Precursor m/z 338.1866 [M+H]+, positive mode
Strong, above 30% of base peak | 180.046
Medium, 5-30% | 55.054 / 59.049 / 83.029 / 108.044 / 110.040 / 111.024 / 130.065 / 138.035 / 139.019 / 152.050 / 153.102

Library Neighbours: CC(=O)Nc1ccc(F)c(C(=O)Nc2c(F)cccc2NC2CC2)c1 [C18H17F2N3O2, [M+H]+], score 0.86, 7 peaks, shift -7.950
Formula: C17H24FN3O3
Fragments: 180.046 C9H7FNO2+, 152.050 C8H7FNO+, 138.035 C7H5FNO+
Smiles: CCC(CO)N1CCN(C(=O)c2cc(NC(C)=O)ccc2F)CC1
Instrument: Orbitrap ID-X
Collision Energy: NCE 60
